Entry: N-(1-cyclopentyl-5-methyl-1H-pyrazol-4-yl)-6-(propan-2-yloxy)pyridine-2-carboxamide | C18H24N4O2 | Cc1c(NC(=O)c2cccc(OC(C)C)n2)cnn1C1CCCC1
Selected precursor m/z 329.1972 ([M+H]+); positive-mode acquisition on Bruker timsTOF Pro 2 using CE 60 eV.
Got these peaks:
201.0777 14 C10H9N4O+
174.0672 2 C9H8N3O+
124.0514 3 C5H6N3O+
122.0242 7 C6H4NO2+
112.0403 3
108.0562 11 C5H6N3+
96.0452 3 C5H6NO+
94.0295 100 C5H4NO+
81.0457 3 C4H5N2+
78.0348 3 C5H4N+
66.0347 8 C4H4N+
Collision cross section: 188.1
